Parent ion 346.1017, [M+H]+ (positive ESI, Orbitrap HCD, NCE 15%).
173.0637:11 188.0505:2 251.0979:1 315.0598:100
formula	C17H16FN3O2S
fragments	315.0598 C16H12FN2O2S+
smiles	CNCc1cc(-c2ccccc2F)n(S(=O)(=O)c2cccnc2)c1
name	Vonoprazan
